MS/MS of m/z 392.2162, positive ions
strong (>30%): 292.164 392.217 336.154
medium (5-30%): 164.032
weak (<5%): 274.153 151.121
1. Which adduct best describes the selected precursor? [M+Na]+
2. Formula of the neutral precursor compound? C18H31N3O5
3. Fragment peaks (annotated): 336.154 C14H23N3NaO5+, 292.164 C13H23N3NaO3+, 274.153 C13H21N3NaO2+, 164.032 C6H7NNaO3+
4. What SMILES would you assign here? CC(C)(C)OC(=O)NC1CCCCCC1NC(=O)CCN1CCOC1=O
5. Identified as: tert-butyl N-[(1R,2R)-2-[3-(2-oxo-1,3-oxazolidin-3-yl)propanamido]cycloheptyl]carbamate
6. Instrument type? Bruker timsTOF Pro 2
7. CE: stepped 20/40/60 eV
8. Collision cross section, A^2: 195.6
